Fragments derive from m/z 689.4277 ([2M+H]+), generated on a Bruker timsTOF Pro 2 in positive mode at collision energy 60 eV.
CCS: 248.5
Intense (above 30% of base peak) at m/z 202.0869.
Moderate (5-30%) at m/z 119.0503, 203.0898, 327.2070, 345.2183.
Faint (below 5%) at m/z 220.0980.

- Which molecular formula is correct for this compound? C20H28N2O3
- Fragment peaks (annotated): 345.2183 C20H29N2O3+, 327.2070 C20H27N2O2+, 202.0869 C12H12NO2+, 119.0503 C8H7O+
- Can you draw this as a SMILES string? O=C(NCC1CCCC(CO)C1)c1cccc(CN2CCCC2=O)c1
